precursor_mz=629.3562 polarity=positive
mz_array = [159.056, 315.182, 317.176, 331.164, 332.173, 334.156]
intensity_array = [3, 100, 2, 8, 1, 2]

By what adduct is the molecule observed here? [2M+H]+. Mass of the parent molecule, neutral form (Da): 314.1743. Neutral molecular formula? C17H22N4O2. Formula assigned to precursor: C34H45N8O4+. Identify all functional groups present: amide; benzene ring; pyrrolidine; pyrazole. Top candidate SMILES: Cc1c(C(=O)NC2CCN(C(=O)C(C)C)C2)ccc2[nH]ncc12. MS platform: Bruker timsTOF Pro 2. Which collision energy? 20 eV. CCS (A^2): 245.1.
